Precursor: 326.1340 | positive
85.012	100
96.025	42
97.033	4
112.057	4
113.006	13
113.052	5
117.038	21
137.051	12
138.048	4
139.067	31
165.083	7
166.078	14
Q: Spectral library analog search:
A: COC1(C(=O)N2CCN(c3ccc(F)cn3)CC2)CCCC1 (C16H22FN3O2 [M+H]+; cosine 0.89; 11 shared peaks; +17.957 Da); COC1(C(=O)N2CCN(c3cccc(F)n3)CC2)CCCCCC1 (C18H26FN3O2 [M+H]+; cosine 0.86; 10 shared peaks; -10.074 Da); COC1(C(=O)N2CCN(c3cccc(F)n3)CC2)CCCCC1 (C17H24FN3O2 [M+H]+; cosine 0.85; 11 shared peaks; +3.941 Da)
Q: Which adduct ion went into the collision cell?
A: [M+H]+
Q: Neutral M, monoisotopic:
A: 325.1260
Q: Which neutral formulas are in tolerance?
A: C17H24ClNOS (0.0 ppm), C15H20FN3O2S (+2.1 ppm), C12H19ClF3N5 (-4.3 ppm), C7H16F5N7O2 (-5.7 ppm), C8H17F2N9OS (+6.9 ppm); 46 CHNOPSFCl formulas within 10 ppm
Q: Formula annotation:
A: C15H20FN3O2S
Q: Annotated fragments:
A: 166.078 C8H9FN3+; 165.083 C9H10FN2+; 139.067 C7H8FN2+; 137.051 C7H6FN2+; 117.038 C5H9OS+; 113.052 C5H6FN2+; 96.025 C5H3FN+
Q: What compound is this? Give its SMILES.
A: COC1(C(=O)N2CCN(c3cccc(F)n3)CC2)CCSC1
Q: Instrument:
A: Bruker timsTOF Pro 2
Q: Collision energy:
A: 60 eV
Q: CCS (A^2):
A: 172.1
